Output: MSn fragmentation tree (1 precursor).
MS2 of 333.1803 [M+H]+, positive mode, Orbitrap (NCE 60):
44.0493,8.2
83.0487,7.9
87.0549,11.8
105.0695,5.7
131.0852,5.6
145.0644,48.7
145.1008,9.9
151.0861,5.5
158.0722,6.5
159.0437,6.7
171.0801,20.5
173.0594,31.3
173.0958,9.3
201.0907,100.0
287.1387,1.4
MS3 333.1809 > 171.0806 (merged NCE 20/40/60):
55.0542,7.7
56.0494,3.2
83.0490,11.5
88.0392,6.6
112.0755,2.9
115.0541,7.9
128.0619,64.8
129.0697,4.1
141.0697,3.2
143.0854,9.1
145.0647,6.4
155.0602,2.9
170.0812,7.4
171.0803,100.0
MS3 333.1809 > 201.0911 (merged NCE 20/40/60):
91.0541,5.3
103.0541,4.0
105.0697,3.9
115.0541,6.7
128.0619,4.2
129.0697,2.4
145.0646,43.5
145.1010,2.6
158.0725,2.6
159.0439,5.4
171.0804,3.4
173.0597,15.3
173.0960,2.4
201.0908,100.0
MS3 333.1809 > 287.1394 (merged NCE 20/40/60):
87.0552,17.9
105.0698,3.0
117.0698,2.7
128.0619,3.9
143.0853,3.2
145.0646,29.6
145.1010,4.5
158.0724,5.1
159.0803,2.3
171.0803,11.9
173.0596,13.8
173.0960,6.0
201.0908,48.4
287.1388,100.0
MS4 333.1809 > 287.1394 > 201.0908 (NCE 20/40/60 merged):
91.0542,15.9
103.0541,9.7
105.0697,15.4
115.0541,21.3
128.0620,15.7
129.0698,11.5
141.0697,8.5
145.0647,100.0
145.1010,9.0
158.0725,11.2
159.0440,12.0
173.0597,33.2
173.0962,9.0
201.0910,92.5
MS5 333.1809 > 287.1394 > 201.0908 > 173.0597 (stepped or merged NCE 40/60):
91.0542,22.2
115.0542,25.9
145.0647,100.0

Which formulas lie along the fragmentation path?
C18H25N2O4+ -(C6H14N2O3)-> C12H11O+
C18H25N2O4+ -(C5H12N2O2)-> C13H13O2+
C18H25N2O4+ -(C2H6O)-> C16H19N2O3+ -(C3H6N2O)-> C13H13O2+ -(C2H4)-> C11H9O2+
Which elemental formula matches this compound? C18H24N2O4. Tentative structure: CCOCCN1C(=O)NC2c3cc(C)ccc3OC13CCCOC23.
